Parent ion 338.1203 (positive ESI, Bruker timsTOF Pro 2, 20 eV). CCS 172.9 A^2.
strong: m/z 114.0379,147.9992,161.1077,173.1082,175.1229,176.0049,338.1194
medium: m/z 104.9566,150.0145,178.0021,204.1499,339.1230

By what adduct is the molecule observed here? [M+H]+
MolecularFormula: C15H20ClN5S
Translate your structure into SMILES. CN(Cc1nnsc1Cl)CC1CCN(C)C1c1cccnc1
